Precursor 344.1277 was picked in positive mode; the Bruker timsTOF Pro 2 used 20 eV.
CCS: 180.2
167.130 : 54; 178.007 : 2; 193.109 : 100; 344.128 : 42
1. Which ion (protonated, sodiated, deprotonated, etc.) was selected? [M+H]+
2. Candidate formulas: C14H27ClFNOS2 (-0.7 ppm), C17H18ClN5O (+1.3 ppm), C12H26NO6PS (-4.1 ppm); 69 CHNOPSFCl formulas within 10 ppm
3. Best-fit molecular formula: C17H18ClN5O
4. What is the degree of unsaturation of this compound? 11
5. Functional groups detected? amide, benzene ring, indole, piperidine, aryl chloride
6. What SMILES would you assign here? Cn1cnnc1C1CCN(C(=O)c2[nH]c3ccccc3c2Cl)CC1
